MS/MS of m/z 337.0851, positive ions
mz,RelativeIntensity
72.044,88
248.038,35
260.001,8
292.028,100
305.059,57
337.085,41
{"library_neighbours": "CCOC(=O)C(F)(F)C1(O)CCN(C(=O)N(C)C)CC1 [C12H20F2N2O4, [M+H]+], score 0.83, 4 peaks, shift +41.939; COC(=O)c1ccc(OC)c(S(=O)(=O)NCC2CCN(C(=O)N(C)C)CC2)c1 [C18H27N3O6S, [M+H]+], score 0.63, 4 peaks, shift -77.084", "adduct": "[M+H]+", "neutral_mass": "336.0780", "candidate_formulas": "C15H16N2O5S (-0.5 ppm), C10H19F3N2O3S2 (-3.3 ppm), C11H10ClFN10 (+4.7 ppm); 53 CHNOPSFCl formulas within 5 ppm", "formula": "C15H16N2O5S", "name": "methyl 5-[(dimethylamino)carbonyl]-2-(2-furoylamino)-4-methyl-3-thiophenecarboxylate", "smiles": "COC(=O)c1c(NC(=O)c2ccco2)sc(C(=O)N(C)C)c1C", "instrument": "Orbitrap ID-X", "collision_energy": "20% (normalized)"}
